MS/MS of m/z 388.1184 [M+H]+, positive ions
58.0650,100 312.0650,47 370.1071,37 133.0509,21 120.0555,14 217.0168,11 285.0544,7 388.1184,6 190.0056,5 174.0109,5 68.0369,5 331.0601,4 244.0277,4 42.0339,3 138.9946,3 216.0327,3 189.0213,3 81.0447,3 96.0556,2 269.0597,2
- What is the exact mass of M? 387.1098
- Which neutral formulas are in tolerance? C23H17NO5 (+1.2 ppm), C11H20F2N5O6P (-2.1 ppm), C18H18ClN5O3 (+3.4 ppm), C21H22FNOS2 (-4.0 ppm), C15H22Cl2F3N3O (+5.0 ppm); 65 CHNOPSFCl formulas within 5 ppm
- Neutral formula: C18H18ClN5O3
- Fragment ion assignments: 370.1071 C18H17ClN5O2+; 312.0650 C15H11ClN5O+; 58.0650 C3H8N+
- Neutral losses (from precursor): H2O (water) to 370.1071
- Translate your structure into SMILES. CC(CO)NC(=O)c1cc(-c2ccc(Cl)cc2)nn(-c2cnn(C)c2)c1=O
- Instrument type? Orbitrap ID-X, MSn scans merged into one pseudo-MS2
- Collision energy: stepped or merged NCE 15/20/40/60
